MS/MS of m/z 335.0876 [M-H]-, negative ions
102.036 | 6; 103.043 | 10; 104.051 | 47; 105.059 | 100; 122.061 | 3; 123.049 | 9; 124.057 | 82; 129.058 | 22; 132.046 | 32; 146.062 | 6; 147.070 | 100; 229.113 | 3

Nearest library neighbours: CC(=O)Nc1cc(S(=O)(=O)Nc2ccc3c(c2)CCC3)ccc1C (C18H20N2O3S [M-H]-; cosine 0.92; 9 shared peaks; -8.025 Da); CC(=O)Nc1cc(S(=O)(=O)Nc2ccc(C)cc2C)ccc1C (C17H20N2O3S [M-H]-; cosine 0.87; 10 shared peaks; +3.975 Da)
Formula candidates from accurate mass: C16H17FN2O3S (+1.4 ppm), C9H17F4N4O3P (-7.6 ppm), C9H18ClN8O2P (-9.0 ppm); 93 CHNOPSFCl formulas within 10 ppm
Provide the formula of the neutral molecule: C16H17FN2O3S
How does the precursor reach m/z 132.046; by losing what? C8H10FNO2S
What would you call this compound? N-{5-[(3-fluoro-4-methylphenyl)sulfamoyl]-2-methylphenyl}acetamide
Output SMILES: CC(=O)Nc1cc(S(=O)(=O)Nc2ccc(C)c(F)c2)ccc1C
MS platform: Bruker timsTOF Pro 2
Collision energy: 60 eV
Collision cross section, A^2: 176.6
